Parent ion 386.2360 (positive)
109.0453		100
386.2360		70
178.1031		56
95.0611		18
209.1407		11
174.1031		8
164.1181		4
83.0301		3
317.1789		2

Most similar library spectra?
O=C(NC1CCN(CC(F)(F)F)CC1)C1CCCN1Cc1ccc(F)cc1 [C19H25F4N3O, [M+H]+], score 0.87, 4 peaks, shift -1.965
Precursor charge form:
[M+H]+
What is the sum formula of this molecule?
C21H28FN5O
Molecular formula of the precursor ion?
C21H29FN5O+
Q: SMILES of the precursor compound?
CC(C)c1nnc2n1CC(NC(=O)C1CCCN1Cc1ccc(F)cc1)CC2
Instrument:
Bruker timsTOF Pro 2
Energy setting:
stepped 20/40/60 eV
Collision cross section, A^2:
187.1
